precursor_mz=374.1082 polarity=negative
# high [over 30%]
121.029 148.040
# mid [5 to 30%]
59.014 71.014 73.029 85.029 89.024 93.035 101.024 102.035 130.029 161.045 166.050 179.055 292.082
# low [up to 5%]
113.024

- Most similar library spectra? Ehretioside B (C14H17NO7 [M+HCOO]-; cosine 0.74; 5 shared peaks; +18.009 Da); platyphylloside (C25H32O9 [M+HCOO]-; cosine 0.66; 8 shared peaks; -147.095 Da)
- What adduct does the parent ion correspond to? [M+HCOO]-
- What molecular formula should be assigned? C14H19NO8
- Any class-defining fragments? 59.014 = acetate or sugar cross-ring ion
- Class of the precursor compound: Organic oxygen compounds / Organooxygen compounds
- NP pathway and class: Amino acids and Peptides > Amino acid glycosides > Cyanogenic glycosides
- Structural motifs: alcohol, nitrile, glycoside
- In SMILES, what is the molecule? N#CC=C1C=CC(O)C(O)C1OC1OC(CO)C(O)C(O)C1O
- Structure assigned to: Lithospermoside
- What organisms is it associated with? Semiaquilegia adoxoides, Purshia mexicana, Tylosema fassoglense, Tylosema esculentum
- Instrument: Orbitrap ID-X, MSn scans merged into one pseudo-MS2
- CE: merged NCE 15/20/40/60
